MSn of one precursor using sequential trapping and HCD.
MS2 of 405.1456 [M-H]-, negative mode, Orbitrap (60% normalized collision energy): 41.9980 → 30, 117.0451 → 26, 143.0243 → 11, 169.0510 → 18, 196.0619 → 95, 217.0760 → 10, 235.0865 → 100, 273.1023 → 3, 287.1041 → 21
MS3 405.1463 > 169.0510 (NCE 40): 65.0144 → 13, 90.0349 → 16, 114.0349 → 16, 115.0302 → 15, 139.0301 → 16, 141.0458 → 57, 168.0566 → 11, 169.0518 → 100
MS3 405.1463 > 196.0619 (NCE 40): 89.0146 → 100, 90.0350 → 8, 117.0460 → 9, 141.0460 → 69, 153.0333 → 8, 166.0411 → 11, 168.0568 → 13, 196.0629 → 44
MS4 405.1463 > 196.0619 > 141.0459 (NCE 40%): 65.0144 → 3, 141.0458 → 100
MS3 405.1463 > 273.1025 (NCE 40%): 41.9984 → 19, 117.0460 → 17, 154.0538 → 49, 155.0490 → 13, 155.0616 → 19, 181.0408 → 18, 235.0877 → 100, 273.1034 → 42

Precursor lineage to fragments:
C24H17N6O- -(C14H11NO)-> C10H6N5- -(CHN3)-> C9H5N2-
{"formula": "C24H18N6O", "smiles": "Cc1ccccc1C(=O)Nc1ccc(-c2ccc3nnc(-c4ccccn4)n3n2)cc1"}
